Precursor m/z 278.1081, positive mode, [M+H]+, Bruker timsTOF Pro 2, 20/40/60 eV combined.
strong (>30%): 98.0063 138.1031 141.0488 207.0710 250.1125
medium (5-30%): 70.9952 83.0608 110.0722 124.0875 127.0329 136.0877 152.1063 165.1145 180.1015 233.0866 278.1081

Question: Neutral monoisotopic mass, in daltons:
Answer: 277.0997
Question: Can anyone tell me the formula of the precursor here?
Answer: C12H16N5OS+
Question: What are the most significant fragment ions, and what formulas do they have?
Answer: 250.1125 C11H16N5S+; 233.0866 C11H13N4S+; 180.1015 C8H12N4O+; 165.1145 C8H13N4+; 141.0488 C6H9N2S+; 138.1031 C7H12N3+; 124.0875 C6H10N3+; 98.0063 C4H4NS+
Question: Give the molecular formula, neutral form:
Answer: C12H15N5OS
Question: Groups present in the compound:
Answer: lactam, tertiary amine, piperazine, pyrazole, thiazole
Question: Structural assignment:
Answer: Cn1cc(N2CCN(Cc3cscn3)CC2=O)cn1
